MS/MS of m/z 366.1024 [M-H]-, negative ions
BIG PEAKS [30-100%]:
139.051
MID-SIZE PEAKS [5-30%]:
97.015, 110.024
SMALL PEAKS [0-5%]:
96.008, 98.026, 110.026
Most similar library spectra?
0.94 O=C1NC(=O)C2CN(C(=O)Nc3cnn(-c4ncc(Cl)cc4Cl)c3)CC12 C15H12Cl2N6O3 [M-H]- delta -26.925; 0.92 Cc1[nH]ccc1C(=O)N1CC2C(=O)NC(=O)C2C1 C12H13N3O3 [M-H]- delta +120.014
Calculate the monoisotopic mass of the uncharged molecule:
367.1099
Which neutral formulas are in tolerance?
C17H19ClFN3O3 (-0.6 ppm), C14H26Cl2F3NS (-5.0 ppm), C17H19ClF5N (-8.0 ppm), C17H18FNO7 (+8.0 ppm), C21H21NOS2 (+8.8 ppm); 109 CHNOPSFCl formulas within 10 ppm
Molecular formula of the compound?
C17H19ClFN3O3
MS2 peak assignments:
139.051 C6H7N2O2-; 110.024 C5H4NO2-
Annotation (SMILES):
CC(C)(CNC(=O)N1CC2C(=O)NC(=O)C2C1)c1c(F)cccc1Cl
Instrument:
Bruker timsTOF Pro 2
Which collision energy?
60 eV
Collision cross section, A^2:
175.3
